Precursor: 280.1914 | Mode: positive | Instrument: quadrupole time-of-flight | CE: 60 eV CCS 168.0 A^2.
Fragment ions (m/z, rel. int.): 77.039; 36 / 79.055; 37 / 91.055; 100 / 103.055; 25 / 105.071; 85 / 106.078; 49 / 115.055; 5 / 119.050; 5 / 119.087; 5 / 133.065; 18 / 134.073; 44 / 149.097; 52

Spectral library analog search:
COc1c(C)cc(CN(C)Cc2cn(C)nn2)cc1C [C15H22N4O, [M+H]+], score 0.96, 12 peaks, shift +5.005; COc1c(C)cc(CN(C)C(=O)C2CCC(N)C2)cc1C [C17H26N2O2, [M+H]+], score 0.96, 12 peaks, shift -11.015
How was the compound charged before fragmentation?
[M+H]+
Formula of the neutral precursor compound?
C16H25NO3
Precursor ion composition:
C16H26NO3+
Annotate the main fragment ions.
149.097 C10H13O+, 134.073 C9H10O+, 106.078 C8H10+, 105.071 C8H9+, 91.055 C7H7+
Which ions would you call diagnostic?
91.055 = benzyl/tropylium, 77.039 = phenyl
Degree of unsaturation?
5
Structure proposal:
COc1c(C)cc(CN2CC(OC)CC2CO)cc1C
Proper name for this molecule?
[(2S,4S)-4-methoxy-1-[(4-methoxy-3,5-dimethylphenyl)methyl]pyrrolidin-2-yl]methanol
